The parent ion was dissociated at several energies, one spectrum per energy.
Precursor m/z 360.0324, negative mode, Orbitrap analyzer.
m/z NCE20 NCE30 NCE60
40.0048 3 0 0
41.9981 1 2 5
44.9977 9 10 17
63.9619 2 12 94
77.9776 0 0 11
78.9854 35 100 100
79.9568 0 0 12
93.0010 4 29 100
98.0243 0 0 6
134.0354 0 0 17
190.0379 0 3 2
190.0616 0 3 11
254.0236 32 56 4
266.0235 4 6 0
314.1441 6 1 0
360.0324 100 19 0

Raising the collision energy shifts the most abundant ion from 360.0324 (C12H14N3O6S2-) to 93.0010 (C2H5O2S-).
Which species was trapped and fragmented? [M-H]-. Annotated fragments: 254.0236 C9H8N3O4S-, 93.0010 C2H5O2S-, 79.9568 O3S-, 78.9854 CH3O2S-, 77.9776 CH2O2S-, 63.9619 O2S-. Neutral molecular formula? C12H15N3O6S2. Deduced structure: O=S(C)(=O)CCNS(=O)(=O)c1ccc(N2C(=O)CCC2=O)nc1.
